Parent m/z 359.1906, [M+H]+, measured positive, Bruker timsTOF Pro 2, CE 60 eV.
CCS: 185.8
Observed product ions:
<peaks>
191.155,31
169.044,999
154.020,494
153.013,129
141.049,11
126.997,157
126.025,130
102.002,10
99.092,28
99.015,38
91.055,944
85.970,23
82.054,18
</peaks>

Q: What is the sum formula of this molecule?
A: C19H26N4OS
Q: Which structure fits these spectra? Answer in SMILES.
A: CC(C)c1cnc(NC(=O)N2CCCN(Cc3ccccc3)CC2)s1
